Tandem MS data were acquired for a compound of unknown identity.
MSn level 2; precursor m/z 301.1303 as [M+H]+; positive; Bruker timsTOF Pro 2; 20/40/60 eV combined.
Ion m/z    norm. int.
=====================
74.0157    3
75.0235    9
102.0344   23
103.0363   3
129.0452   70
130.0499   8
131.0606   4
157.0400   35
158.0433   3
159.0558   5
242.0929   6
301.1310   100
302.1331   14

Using [M+H]+, the arithmetic 301.1303 - 1.0073 gives 300.1230 Da for M.
Tolerance 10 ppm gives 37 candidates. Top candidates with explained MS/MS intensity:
C15H16N4O3 +2.6 ppm, 90%
C13H18F2N4S +3.3 ppm, 67%
C9H17N8O2P +6.0 ppm, 69%
Note: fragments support C15H16N4O3 best. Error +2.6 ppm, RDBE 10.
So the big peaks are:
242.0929 C13H12N3O2+, loss of C2H5NO
159.0558 C9H7N2O+, loss of C6H10N2O2
157.0400 C9H5N2O+, loss of C6H12N2O2
131.0606 C8H7N2+, loss of C7H10N2O3
129.0452 C8H5N2+, loss of C7H12N2O3
Proposed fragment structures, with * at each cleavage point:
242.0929 *C1CN(C(=O)c2ccnc3ccncc23)CCO1
159.0558 *C(=O)c1ccnc2ccncc12
157.0400 *C(=O)c1ccnc2ccncc12
131.0606 *c1ccnc2ccncc12
Identity: N-methyl-4-(1,6-naphthyridine-4-carbonyl)morpholine-2-carboxamide, C15H16N4O3, structure C(=O)(c1ccnc2ccncc12)N1CCOC(C(=O)NC)C1.
